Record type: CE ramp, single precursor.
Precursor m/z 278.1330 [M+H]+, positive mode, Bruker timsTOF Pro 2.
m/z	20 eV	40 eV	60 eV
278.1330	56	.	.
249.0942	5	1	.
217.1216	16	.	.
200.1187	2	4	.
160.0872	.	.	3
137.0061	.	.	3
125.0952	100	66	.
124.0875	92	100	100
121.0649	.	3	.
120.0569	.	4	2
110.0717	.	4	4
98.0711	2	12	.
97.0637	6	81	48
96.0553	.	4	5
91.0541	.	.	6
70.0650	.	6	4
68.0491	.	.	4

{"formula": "C14H19N3OS", "smiles": "CCSc1ccccc1OCc1nnc(C)n1CC", "name": "4-ethyl-3-{[2-(ethylsulfanyl)phenoxy]methyl}-5-methyl-4H-1,2,4-triazole"}
